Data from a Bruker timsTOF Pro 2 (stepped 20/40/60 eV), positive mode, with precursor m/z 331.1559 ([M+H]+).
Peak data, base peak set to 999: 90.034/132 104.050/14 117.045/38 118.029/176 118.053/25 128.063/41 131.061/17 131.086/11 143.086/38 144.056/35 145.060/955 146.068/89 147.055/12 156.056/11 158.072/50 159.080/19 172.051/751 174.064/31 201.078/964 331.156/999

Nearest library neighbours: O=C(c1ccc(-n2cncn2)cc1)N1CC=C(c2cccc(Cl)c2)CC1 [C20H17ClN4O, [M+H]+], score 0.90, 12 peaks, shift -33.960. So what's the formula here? C20H18N4O. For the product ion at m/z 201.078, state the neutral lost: C10H10. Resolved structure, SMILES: C1C=C(c2ccccc2)CCN1C(=O)c1ccc(-n2cncn2)cc1. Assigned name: 4-phenyl-1-[4-(1H-1,2,4-triazol-1-yl)benzoyl]-1,2,3,6-tetrahydropyridine.
